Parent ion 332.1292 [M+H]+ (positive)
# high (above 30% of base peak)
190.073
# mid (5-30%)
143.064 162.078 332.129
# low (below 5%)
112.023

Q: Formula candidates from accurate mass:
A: C14H17N7OS (+1.2 ppm), C10H17N7O6 (-6.4 ppm), C15H22ClNO5 (+9.9 ppm); 60 CHNOPSFCl formulas within 10 ppm
Q: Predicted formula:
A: C14H17N7OS
Q: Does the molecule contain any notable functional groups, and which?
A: amide, imidazole, thiazole, pyrimidine
Q: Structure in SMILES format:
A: Cc1nc(CN(C)C(=O)CN(C)c2ncnc3nc[nH]c23)cs1
Q: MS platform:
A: Bruker timsTOF Pro 2
Q: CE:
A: 20 eV
Q: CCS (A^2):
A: 171.1
